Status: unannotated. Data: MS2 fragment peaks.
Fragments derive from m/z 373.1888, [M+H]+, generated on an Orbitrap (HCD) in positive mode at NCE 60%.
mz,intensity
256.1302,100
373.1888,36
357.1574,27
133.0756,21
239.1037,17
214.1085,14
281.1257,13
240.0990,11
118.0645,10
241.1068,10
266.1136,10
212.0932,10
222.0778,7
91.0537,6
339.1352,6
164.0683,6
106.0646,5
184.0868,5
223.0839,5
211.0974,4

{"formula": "C20H20N8", "name": "GNF-Pf-285", "smiles": "Cc1ccc(Nc2nc3c(N)nnc(N)c3nc2Nc2ccc(C)cc2)cc1"}
